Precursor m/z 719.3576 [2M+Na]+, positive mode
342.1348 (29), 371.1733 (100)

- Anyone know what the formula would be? C22H24N2O2
- Which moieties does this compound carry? amide, benzene ring, indole
- Tentative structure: CCOc1cccc2[nH]cc(CC(=O)N(Cc3ccccc3)C3CC3)c12
- MS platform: Bruker timsTOF Pro 2
- CE: 60 eV
- CCS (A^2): 254.4
